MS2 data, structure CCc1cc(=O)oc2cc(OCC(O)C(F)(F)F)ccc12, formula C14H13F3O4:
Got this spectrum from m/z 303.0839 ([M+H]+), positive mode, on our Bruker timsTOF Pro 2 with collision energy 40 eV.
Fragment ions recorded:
191.071 1000, 303.083 594, 162.068 419, 107.050 417, 190.063 338, 176.048 189, 117.070 164, 132.057 157
